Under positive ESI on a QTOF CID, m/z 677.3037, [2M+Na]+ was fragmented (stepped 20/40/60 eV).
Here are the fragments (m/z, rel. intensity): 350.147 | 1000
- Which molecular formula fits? C18H21N3O3
- Major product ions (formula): 350.147 C18H21N3NaO3+
